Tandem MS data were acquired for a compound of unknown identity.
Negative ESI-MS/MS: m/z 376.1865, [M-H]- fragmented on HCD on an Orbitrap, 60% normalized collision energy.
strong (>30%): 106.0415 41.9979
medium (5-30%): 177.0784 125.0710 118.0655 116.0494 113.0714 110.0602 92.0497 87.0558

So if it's [M-H]-, the molecule itself is 376.1865 + 1.0073 = 377.1938 Da.
The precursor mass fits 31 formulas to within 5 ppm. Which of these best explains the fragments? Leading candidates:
C12H24FN9O4 +0.7 ppm, 100%
C19H27N3O5 -3.4 ppm, 100%
C15H23N9O3 +3.7 ppm, 100%
Candidates C19H27N3O5 and C15H23N9O3 explain the spectrum equally; C19H27N3O5 is correct (-3.4 ppm, RDBE 8).
Main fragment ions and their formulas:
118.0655 C8H8N-, loss of C11H18N2O5
113.0714 C5H9N2O-, loss of C14H17NO4
110.0602 C6H8NO-, loss of C13H18N2O4
92.0497 C6H6N-, loss of C13H20N2O5
41.9979 CNO-, loss of C18H26N2O4; cyanate
Everything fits COc1cc(C(=O)O)ccc1CCNC(=O)C1CCN(C(=O)N(C)C)CC1, a C19H27N3O5 molecule.
